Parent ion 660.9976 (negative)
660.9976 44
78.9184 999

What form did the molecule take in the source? [M-H]-. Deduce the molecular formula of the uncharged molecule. C25H14BrF11N2O2. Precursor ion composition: C25H13BrF11N2O2-. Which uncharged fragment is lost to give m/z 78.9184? C25H13F11N2O2. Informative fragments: 78.9184 = bromide. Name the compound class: Anilides. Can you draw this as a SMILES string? c1c(C(F)(C(F)(F)F)C(F)(F)F)cc(C(F)(F)F)c(NC(=O)c2cccc(N(C)C(=O)c3ccccc3)c2F)c1Br. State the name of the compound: broflanilide. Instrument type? Orbitrap ID-X. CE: NCE 20/30/60 merged.
